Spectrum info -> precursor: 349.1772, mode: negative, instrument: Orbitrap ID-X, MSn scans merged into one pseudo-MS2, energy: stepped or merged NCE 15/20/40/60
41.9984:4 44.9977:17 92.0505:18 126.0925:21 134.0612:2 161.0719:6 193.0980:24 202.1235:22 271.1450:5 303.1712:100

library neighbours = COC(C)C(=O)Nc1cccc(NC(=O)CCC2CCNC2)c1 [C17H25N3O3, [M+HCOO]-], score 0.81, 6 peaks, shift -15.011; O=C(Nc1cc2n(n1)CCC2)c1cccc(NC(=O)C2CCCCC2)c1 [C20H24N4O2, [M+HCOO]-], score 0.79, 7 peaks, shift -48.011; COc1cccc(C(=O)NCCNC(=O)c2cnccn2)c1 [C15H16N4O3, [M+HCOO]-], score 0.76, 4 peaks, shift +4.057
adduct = [M+HCOO]-
candidate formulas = C17H24N2O3 (+1.0 ppm), C14H25FN2O4 (-2.8 ppm), C11H25N6O2P (+4.4 ppm), C15H29O4P (-4.4 ppm); 7 CHNOPSFCl formulas within 5 ppm
formula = C17H24N2O3
name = 3-[(cyclohexylcarbonyl)amino]-N-(2-methoxyethyl)benzamide
smiles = COCCNC(=O)c1cccc(NC(=O)C2CCCCC2)c1
